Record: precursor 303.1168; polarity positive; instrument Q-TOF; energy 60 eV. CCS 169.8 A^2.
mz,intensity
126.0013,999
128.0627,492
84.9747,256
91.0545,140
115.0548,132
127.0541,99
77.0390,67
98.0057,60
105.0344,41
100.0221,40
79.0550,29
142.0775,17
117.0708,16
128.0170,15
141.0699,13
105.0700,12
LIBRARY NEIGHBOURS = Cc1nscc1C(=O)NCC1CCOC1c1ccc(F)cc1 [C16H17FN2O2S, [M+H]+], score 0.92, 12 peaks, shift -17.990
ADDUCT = [M+H]+
FORMULA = C16H18N2O2S
GROUPS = amide; benzene ring
SMILES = Cc1nscc1C(=O)NCC1CCOC1c1ccccc1
NAME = 3-methyl-N-{[(2S,3R)-2-phenyloxolan-3-yl]methyl}-1,2-thiazole-4-carboxamide
